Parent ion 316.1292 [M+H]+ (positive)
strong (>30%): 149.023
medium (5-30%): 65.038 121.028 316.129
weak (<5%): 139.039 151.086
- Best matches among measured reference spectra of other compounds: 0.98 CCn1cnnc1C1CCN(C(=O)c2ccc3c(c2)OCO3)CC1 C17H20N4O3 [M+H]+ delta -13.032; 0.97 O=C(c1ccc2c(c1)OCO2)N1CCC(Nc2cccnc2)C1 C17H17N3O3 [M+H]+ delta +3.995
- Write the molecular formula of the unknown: C16H17N3O4
- Identify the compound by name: 3-[1-(2H-1,3-BENZODIOXOLE-5-CARBONYL)PIPERIDIN-4-YL]-1,2-OXAZOL-5-AMINE
- Can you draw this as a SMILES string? O1COc2ccc(C(=O)N3CCC(c4cc(N)on4)CC3)cc21
- Which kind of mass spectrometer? Orbitrap ID-X
- Which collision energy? stepped or merged NCE 20/30/60
